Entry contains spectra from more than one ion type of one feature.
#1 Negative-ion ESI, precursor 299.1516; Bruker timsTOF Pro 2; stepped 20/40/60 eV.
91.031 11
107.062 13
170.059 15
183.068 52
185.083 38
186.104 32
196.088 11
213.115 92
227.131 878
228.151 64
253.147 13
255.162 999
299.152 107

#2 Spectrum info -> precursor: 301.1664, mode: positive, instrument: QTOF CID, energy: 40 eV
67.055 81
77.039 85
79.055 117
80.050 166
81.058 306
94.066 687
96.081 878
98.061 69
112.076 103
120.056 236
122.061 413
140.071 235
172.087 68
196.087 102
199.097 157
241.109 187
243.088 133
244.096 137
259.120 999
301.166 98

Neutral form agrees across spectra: 300.1589 from 299.1516 as [M-H]-, 300.1591 from 301.1664 as [M+H]+.
- Top-ranked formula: C16H20N4O2
- Determine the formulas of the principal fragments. from the [M-H]- precursor, 255.162 C15H19N4-; 227.131 C13H15N4-; 213.115 C12H13N4-
- SMILES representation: CC(C)c1nc(C=Cc2cnn(C(C)C)c2)ncc1C(=O)O
